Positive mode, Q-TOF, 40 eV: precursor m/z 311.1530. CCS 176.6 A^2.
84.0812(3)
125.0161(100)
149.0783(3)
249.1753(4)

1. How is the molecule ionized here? [M+H]+
2. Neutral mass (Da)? 310.1448
3. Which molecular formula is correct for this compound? C16H23ClN2O2
4. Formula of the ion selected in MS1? C16H24ClN2O2+
5. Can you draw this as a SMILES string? CCN(CC(=O)O)C1CCN(Cc2ccc(Cl)cc2)CC1
